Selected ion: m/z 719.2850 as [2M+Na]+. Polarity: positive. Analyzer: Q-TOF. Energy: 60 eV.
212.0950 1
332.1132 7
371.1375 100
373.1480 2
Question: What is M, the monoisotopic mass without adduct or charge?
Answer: 348.1474
Question: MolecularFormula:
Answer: C21H20N2O3
Question: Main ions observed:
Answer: 371.1375 C21H20N2NaO3+
Question: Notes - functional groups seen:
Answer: amide; benzene ring; pyridine; piperidine; alkyne
Question: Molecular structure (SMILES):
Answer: C#CCOc1ccc(C(=O)N2CC3CC(C2)c2cccc(=O)n2C3)cc1
